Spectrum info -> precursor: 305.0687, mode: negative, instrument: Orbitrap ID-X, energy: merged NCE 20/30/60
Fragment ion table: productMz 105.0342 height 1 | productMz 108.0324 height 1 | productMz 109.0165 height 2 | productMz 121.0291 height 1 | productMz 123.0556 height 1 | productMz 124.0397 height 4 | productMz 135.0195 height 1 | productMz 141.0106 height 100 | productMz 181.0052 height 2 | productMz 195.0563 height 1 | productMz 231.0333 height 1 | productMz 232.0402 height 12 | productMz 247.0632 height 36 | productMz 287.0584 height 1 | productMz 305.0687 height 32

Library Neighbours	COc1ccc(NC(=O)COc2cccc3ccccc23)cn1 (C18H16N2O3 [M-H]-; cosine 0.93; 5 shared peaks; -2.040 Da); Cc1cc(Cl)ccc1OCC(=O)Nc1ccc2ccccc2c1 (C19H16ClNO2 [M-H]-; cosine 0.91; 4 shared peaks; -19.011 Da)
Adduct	[M-H]-
Neutral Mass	306.0771
Candidate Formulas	C10H15ClF4N2O2 (+0.5 ppm), C13H17ClF2N2S (-3.0 ppm), C15H15ClN2O3 (-3.7 ppm); 33 CHNOPSFCl formulas within 5 ppm
Formula	C15H15ClN2O3
Fragments	247.0632 C13H12ClN2O-, 141.0106 C7H6ClO-
Rdbe	9
Smiles	COc1ccc(NC(=O)COc2ccc(Cl)cc2C)cn1
Name	2-(4-chloro-2-methylphenoxy)-N-(6-methoxy-3-pyridinyl)acetamide
